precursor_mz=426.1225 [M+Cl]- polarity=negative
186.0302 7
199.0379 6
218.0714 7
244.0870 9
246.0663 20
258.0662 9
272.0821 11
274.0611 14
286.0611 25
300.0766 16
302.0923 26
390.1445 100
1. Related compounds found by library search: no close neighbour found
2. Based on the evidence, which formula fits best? C22H21N3O4
3. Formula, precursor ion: C22H21ClN3O4-
4. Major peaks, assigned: 390.1445 C22H20N3O4-
5. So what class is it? Benzodiazines
6. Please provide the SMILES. C#Cc1cccc(Nc2ncnc3cc4c(cc23)OCCOCCOCCO4)c1
7. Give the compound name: Icotinib
8. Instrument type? Orbitrap ID-X, MSn scans merged into one pseudo-MS2
9. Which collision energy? stepped or merged NCE 15/20/40/60
